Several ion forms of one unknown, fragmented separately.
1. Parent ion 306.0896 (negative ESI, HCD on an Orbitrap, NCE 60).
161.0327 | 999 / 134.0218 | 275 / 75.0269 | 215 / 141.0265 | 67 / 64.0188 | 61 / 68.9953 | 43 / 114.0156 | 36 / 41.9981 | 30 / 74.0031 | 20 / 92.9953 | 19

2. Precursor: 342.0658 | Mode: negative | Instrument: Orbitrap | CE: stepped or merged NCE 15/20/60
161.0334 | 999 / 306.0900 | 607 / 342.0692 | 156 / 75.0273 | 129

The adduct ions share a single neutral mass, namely 307.0969 from 306.0896 as [M-H]-, 307.0964 from 342.0658 as [M+Cl]-.
{"formula": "C12H16F3N3OS", "fragments": "from the [M-H]- precursor, 161.0327 C6H4F3N2-, 141.0265 C6H3F2N2-, 75.0269 C3H7S-, 68.9953 CF3-", "smiles": "C(C)(C)SCCNC(=O)Nc1cc(C(F)(F)F)ccn1"}
